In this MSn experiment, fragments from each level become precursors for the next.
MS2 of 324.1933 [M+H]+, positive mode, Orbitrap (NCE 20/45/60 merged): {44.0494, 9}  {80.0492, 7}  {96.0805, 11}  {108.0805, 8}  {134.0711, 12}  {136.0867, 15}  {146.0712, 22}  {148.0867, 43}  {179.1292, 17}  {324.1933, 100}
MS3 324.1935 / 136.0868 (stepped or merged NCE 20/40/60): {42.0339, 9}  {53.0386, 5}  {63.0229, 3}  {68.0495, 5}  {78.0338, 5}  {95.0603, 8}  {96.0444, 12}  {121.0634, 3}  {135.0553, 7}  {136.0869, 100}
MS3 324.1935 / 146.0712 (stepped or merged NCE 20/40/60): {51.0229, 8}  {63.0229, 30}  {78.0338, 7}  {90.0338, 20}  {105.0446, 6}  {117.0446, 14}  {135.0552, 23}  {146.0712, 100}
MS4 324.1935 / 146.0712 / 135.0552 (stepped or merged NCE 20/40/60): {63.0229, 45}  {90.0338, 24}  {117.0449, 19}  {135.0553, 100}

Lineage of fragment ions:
C17H22N7+, minus C10H12N4 gives C7H10N3+
C17H22N7+, minus C9H14N4 gives C8H8N3+
Formula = C17H21N7
Smiles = Cc1nc(C2CN(C)CC23CN(c2ccc(C#N)c(C)n2)C3)n[nH]1
